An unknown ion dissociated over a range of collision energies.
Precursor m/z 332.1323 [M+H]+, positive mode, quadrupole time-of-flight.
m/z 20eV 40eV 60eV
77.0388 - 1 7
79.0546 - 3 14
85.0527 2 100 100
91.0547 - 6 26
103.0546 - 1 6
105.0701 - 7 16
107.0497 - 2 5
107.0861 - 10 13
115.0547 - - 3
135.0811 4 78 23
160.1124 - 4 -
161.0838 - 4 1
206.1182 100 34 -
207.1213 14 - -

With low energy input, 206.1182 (C12H16NO2+) is the prominent product ion; with high energy input, 85.0527 (C4H7NO+) is.
1. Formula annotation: C18H21NO3S
2. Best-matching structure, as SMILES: CCc1ccc(OCC(=O)NCCS(=O)c2ccccc2)cc1
